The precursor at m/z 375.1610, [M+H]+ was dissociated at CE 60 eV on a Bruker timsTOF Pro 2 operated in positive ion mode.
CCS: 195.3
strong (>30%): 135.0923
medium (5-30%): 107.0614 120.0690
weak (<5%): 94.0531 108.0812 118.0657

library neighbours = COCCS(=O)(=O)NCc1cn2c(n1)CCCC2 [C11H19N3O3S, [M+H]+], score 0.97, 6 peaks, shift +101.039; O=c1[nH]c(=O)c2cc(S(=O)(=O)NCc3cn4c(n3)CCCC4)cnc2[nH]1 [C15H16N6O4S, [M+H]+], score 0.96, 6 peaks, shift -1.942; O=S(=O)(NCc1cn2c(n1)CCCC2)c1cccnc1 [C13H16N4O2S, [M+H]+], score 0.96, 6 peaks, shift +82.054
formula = C17H22N6O2S
smiles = Cc1nn(C)c2ncc(S(=O)(=O)N(C)Cc3cn4c(n3)CCCC4)cc12
